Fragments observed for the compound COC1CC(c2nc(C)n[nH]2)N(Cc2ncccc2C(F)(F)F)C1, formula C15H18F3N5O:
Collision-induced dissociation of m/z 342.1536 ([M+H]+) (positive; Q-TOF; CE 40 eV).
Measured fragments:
high [> 30 %]: 227.0796 [C11H10F3N2+]
mid [5–30 %]: 134.0721, 148.0378 [C6H5F3N+], 187.0677, 195.1251 [C9H15N4O+], 259.1062 [C12H14F3N2O+]
low [≤ 5 %]: 160.0377 [C7H5F3N+], 201.0647 [C9H8F3N2+]
